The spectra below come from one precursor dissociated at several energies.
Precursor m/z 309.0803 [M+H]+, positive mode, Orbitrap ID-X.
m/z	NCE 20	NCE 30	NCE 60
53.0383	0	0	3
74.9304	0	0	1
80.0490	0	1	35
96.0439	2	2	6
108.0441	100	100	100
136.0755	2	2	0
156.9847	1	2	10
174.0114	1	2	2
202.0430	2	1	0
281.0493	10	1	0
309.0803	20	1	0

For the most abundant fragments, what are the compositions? 156.9847 C7H3ClFO+; 108.0441 C6H6NO+; 80.0490 C5H6N+. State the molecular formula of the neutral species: C15H14ClFN2O2. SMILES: CCOc1ncccc1CNC(=O)c1cc(F)ccc1Cl. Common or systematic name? 2-CHLORO-N-[(2-ETHOXYPYRIDIN-3-YL)METHYL]-5-FLUOROBENZAMIDE.
